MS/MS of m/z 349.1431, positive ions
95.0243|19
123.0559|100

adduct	[M+H]+
neutral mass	348.1353
formula	C17H21ClN4O2
groups	amide; tertiary amine; benzene ring; morpholine; pyrazole; aryl chloride
smiles	CCn1cc(C(=O)Nc2ccc(CN3CCOCC3)c(Cl)c2)cn1
name	N-{3-chloro-4-[(morpholin-4-yl)methyl]phenyl}-1-ethyl-1H-pyrazole-4-carboxamide
instrument	Bruker timsTOF Pro 2
collision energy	40 eV
ccs	190.3
